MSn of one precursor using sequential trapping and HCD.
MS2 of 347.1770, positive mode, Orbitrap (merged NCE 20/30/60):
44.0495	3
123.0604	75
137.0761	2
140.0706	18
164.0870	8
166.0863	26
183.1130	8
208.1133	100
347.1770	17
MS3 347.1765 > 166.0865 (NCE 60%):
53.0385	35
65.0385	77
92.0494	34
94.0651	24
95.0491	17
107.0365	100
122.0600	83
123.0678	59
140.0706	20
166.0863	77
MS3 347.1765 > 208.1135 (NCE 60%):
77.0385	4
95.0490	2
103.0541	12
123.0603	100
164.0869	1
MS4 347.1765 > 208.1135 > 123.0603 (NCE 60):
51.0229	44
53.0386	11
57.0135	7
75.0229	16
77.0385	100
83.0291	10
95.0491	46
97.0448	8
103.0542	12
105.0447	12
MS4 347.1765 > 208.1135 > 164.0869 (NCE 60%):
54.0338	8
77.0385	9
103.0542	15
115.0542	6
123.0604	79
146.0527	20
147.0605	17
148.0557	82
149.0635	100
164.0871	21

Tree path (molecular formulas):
C19H24FN2O3+ -(C10H12FNO)-> C9H12NO2+
C19H24FN2O3+ -(C7H9NO2)-> C12H15FNO+ -(C4H7NO)-> C8H8F+
C19H24FN2O3+ -(C7H9NO2)-> C12H15FNO+ -(C2H4O)-> C10H11FN+
Adduct	[M+H]+
Formula	C19H23FN2O3
Smiles	COc1cc(C)n(CCNC(=O)CCc2ccc(F)c(C)c2)c(=O)c1
